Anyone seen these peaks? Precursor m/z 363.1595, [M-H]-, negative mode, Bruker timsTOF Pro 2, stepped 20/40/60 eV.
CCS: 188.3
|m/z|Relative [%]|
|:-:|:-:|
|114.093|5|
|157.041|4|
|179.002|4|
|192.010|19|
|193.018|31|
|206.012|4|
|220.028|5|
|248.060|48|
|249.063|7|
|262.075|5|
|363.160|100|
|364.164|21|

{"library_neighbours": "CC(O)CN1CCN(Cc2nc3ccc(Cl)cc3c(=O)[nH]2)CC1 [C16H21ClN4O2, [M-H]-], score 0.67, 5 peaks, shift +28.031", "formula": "C18H25ClN4O2", "fragments": "262.075 C13H13ClN3O-, 248.060 C12H11ClN3O-, 220.028 C10H7ClN3O-, 193.018 C9H6ClN2O-, 114.093 C6H12NO-", "smiles": "CCCN(CC(=O)NCC(C)C)Cc1nc2cc(Cl)ccc2c(=O)[nH]1"}
